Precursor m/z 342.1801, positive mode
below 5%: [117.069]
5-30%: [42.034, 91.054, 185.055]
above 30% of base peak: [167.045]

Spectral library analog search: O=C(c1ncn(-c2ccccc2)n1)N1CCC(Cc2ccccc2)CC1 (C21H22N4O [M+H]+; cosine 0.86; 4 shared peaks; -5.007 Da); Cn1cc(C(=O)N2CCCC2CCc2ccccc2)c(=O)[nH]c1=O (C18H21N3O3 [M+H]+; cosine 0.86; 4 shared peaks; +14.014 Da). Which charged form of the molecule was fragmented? [M+H]+. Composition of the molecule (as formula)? C19H23N3O3. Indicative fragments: 91.054 = benzyl/tropylium. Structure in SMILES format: O=C(c1c(OC)ncnc1OC)N1CCC(Cc2ccccc2)CC1. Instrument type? Orbitrap ID-X. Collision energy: NCE 45.
